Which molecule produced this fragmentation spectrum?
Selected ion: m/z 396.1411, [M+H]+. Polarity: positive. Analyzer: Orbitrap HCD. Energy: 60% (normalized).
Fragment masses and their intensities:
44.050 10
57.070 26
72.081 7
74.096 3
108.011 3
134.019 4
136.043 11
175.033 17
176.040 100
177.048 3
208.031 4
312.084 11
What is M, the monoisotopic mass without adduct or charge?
395.1337
Elemental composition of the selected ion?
C18H26N3O3S2+
Top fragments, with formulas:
176.040 C9H8N2S+, 175.033 C9H7N2S+, 57.070 C4H9+
Deduce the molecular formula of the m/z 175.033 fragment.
C9H7N2S+
Which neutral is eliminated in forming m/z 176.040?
C9H18NO3S
Anything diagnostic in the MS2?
57.070 = butyl cation
Best-fit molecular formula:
C18H25N3O3S2
Unsaturation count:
8
Structural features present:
amide, sulfonamide, benzene ring, thiazole
SMILES:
CCC(C)C(=O)Nc1nc(-c2ccc(S(=O)(=O)N(CC)CC)cc2)cs1
What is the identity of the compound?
FASN-IN-1
